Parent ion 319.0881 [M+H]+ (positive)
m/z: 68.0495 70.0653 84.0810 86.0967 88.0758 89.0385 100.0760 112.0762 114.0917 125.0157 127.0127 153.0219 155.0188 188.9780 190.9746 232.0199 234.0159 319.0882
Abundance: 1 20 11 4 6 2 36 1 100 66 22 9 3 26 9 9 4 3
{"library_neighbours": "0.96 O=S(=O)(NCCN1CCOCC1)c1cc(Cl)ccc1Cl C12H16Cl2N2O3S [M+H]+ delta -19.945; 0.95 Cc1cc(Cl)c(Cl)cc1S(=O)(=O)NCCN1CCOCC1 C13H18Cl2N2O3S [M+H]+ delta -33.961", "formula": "C13H19ClN2O3S", "fragments": "125.0157 C7H6Cl+; 114.0917 C6H12NO+; 100.0760 C5H10NO+", "diagnostic_ions": "125.0157 = chlorobenzyl, 100.0760 = methylene-morpholinium", "smiles": "Cc1cc(S(=O)(=O)NCCN2CCOCC2)ccc1Cl", "name": "4-chloro-3-methyl-N-[2-(morpholin-4-yl)ethyl]benzene-1-sulfonamide", "instrument": "Bruker timsTOF Pro 2", "collision_energy": "40 eV", "ccs": "171.4"}
